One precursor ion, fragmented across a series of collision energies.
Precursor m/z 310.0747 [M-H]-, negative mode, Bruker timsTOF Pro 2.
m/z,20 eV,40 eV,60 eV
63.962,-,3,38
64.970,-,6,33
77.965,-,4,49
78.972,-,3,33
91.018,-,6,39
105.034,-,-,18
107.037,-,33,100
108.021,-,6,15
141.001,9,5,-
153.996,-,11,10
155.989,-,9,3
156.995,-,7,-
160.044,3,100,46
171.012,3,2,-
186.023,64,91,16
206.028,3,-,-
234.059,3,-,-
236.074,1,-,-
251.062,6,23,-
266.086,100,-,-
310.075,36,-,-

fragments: 266.086 C13H16NO3S-; 251.062 C12H13NO3S-; 186.023 C7H8NO3S-; 160.044 C6H10NO2S-; 153.996 C6H4NO2S-; 108.021 C6H4O2-; 105.034 C7H5O-; 91.018 C6H3O-
formula: C14H17NO5S
smiles: COc1cc(C(=O)O)ccc1S(=O)(=O)NCC=CC1CC1
